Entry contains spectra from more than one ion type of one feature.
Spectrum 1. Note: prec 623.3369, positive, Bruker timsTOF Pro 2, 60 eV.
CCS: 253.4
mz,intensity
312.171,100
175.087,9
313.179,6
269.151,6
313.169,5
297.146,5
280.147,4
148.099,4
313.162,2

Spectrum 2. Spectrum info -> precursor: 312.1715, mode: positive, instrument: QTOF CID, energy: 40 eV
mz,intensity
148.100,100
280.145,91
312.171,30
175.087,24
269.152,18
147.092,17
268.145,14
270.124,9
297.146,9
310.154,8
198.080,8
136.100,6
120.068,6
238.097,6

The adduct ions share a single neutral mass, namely 311.1648 from 623.3369 as [2M+H]+, 311.1642 from 312.1715 as [M+H]+.
Chemical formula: C18H21N3O2. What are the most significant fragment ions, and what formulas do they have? from the [M+H]+ precursor, 280.145 C17H18N3O+, 268.145 C16H18N3O+, 175.087 C10H11N2O+, 148.100 C9H12N2+, 147.092 C9H11N2+. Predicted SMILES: COc1cccc(C)c1NC(=O)c1ccc(N2CCCC2)nc1. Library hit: N-(2-methoxy-6-methylphenyl)-6-(pyrrolidin-1-yl)pyridine-3-carboxamide.
